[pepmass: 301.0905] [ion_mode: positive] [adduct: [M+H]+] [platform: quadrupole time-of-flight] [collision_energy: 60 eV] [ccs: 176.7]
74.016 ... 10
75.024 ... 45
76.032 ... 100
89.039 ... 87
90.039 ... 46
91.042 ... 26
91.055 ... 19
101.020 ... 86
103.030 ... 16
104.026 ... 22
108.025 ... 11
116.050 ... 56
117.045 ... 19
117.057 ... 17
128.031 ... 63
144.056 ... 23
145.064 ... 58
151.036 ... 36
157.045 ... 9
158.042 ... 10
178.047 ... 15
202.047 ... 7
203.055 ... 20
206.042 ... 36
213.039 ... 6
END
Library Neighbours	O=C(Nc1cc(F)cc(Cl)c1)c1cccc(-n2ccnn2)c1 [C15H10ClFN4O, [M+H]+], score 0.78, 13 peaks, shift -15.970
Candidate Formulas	C11H22Cl2N2OS (+0.8 ppm), C15H10F2N4O (+3.2 ppm), C16H19Cl2F (-5.2 ppm), C12H17ClN4OS (+6.9 ppm); 49 CHNOPSFCl formulas within 10 ppm
Formula	C15H10F2N4O
Rdbe	12
Groups	amide, benzene ring, aryl fluoride
Smiles	O=C(Nc1ccc(F)cc1F)c1cccc(-n2ccnn2)c1
